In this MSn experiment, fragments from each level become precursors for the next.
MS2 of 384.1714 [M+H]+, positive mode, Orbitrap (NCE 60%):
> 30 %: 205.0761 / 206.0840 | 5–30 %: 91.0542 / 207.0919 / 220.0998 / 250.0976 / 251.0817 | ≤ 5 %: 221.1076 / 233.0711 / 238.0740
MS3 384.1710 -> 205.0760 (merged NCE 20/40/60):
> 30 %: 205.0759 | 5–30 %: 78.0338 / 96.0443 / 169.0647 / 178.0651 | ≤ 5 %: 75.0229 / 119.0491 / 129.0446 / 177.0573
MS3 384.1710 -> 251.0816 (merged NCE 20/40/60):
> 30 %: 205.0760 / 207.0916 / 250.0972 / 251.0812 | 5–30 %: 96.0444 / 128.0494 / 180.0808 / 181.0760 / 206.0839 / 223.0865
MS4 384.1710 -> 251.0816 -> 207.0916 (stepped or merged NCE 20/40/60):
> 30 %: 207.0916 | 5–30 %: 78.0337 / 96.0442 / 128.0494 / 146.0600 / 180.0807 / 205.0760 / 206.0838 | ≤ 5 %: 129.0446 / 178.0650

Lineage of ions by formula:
C24H22N3O2+ -(C10H13NO2)-> C14H9N2+
1. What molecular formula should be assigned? C24H21N3O2
2. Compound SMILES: O=C(NC(CO)Cc1ccccc1)c1cc(-c2ccccn2)nc2ccccc12
